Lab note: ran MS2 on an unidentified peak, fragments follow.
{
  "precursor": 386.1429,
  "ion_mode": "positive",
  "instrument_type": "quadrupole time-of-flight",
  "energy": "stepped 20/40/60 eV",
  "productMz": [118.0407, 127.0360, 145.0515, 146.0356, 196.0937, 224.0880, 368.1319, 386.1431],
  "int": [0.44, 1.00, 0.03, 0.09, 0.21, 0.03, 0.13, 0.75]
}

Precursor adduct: [M+H]+. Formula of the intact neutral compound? C19H17F2N5O2. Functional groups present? amide, lactam, benzene ring, pyridine, imidazole, aryl fluoride. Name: N-{1-[(2,4-difluorophenyl)methyl]-2-oxopiperidin-3-yl}-3H-imidazo[4,5-b]pyridine-5-carboxamide. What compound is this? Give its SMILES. O=C(NC1CCCN(Cc2ccc(F)cc2F)C1=O)c1ccc2nc[nH]c2n1.
